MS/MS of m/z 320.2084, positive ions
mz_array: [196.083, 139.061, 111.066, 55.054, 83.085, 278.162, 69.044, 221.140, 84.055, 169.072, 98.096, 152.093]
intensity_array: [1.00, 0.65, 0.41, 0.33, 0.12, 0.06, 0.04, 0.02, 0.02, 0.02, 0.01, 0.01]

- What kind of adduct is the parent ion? [M+H]+
- State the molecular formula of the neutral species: C16H25N5O2
- Which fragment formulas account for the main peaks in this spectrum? 278.162 C13H20N5O2+; 196.083 C7H10N5O2+; 83.085 C6H11+; 55.054 C4H7+
- Annotation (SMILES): C1(Nc2nc3c(c(=O)n(C)c(=O)n3C)n2C(C)C)CCCCC1
- Instrument: Orbitrap ID-X
- CE: NCE 60%
